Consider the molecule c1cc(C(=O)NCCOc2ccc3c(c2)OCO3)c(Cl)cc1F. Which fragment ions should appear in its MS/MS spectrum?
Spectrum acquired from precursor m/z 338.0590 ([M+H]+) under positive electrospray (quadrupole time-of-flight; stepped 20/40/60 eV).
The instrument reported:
108.985 3 C6H2Cl+
128.990 22 C6H3ClF+
156.986 95 C7H3ClFO+
200.028 100 C9H8ClFNO+
